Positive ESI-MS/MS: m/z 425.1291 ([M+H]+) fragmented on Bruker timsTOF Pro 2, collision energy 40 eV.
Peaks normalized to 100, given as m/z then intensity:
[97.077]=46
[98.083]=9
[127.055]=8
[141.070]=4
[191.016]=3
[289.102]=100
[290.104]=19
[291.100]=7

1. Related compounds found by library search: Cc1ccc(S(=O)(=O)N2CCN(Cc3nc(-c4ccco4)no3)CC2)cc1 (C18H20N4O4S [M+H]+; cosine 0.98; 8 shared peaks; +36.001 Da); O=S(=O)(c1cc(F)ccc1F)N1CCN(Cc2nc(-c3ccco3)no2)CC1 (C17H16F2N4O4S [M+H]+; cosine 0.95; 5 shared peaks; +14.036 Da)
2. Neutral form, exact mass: 424.1205
3. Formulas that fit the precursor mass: C19H27Cl2FO5 (-0.3 ppm), C21H20N4O4S (+3.1 ppm), C18H24N4O4S2 (-4.9 ppm), C18H22ClFN6OS (-7.1 ppm), C11H15F3N10O5 (+9.3 ppm); 242 CHNOPSFCl formulas within 10 ppm
4. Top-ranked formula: C21H20N4O4S
5. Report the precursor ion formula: C21H21N4O4S+
6. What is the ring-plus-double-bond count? 14
7. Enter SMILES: c1coc(-c2noc(CN3CCN(S(=O)(=O)c4ccc5ccccc5c4)CC3)n2)c1
8. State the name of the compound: 1-{[3-(furan-2-yl)-1,2,4-oxadiazol-5-yl]methyl}-4-(naphthalene-2-sulfonyl)piperazine
